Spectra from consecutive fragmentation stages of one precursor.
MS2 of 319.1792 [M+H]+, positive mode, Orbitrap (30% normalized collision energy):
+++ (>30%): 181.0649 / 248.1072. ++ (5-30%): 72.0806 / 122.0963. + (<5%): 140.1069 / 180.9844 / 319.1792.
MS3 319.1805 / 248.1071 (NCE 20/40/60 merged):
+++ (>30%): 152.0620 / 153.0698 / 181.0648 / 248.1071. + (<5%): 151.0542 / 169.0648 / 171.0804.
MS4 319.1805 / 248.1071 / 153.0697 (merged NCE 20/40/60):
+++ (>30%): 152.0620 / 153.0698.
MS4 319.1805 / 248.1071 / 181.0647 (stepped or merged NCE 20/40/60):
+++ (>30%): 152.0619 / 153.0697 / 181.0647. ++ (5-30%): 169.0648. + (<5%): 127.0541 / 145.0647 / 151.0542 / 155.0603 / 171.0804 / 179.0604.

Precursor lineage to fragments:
C21H23N2O+, minus C4H9N gives C17H14NO+, minus C5H5NO gives C12H9+
C21H23N2O+, minus C4H9N gives C17H14NO+, minus C4H5N gives C13H9O+
formula: C21H22N2O
smiles: O=C(NCC#CCN1CCCC1)c1ccc(-c2ccccc2)cc1
